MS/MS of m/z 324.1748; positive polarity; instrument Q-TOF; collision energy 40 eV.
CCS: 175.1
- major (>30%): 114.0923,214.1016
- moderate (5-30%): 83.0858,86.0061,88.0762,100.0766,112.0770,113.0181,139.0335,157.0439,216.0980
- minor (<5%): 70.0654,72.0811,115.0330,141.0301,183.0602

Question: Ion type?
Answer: [M+H]+
Question: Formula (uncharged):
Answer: C16H25N3O2S
Question: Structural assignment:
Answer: CN1CCOC(CN(C(=O)CC2CCCC2)c2nccs2)C1
